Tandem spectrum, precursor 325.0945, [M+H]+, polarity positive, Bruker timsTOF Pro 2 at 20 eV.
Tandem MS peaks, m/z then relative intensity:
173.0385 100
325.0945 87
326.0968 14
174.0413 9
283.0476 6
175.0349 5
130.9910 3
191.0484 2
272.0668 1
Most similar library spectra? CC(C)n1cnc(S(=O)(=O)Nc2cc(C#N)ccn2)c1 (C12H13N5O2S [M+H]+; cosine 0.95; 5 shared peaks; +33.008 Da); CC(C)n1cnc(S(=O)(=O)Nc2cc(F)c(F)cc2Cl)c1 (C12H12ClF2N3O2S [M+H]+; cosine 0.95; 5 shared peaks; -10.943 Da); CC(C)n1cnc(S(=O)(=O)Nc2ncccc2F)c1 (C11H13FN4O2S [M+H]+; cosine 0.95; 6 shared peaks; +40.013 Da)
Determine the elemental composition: C11H15F3N4O2S
Major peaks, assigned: 283.0476 C8H10F3N4O2S+, 173.0385 C6H9N2O2S+, 130.9910 C3H3N2O2S+
Neutral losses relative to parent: C3H6 (propene) to 283.0476
Inferred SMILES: CC(C)n1cnc(S(=O)(=O)N(CCC#N)CC(F)(F)F)c1
